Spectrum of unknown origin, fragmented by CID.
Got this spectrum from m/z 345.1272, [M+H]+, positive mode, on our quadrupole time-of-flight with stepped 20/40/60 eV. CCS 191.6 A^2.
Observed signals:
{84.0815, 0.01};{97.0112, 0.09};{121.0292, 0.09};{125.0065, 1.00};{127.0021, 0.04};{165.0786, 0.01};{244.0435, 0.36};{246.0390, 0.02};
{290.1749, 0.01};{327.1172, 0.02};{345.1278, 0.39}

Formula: C18H20N2O3S
Putative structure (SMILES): Cc1cscc1C(=O)Nc1ccc(C(=O)N2CCC(O)CC2)cc1
